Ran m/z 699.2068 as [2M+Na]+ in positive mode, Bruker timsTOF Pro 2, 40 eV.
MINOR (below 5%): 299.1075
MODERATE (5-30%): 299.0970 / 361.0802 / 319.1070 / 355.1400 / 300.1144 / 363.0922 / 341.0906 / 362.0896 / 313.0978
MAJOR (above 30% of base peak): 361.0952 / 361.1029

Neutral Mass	338.1078
Formula	C16H16F2N2O4
